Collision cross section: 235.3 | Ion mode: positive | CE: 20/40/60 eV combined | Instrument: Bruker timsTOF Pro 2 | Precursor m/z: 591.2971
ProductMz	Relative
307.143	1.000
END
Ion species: [2M+Na]+. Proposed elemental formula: C14H21FN2O3.
